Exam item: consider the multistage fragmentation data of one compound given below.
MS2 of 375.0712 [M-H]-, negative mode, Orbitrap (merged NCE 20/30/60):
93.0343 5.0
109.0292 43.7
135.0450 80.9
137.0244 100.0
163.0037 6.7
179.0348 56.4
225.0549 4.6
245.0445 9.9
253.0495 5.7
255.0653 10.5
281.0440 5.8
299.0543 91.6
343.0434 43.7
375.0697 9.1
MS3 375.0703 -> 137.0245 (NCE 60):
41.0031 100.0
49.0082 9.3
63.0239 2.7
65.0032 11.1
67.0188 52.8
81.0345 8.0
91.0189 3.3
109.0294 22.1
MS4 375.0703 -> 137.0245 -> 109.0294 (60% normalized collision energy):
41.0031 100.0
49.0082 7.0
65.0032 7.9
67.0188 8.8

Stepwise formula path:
C18H15O9- -(C11H10O6)-> C7H5O3- -(CO)-> C6H5O2-
So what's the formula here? C18H16O9
What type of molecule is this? Phenylpropanoids and polyketides / Depsides and depsidones
Enter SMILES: COCc1c(O)c(C(=O)O)c(C)c2c1OC(=O)c1c(C)cc(O)c(O)c1O2
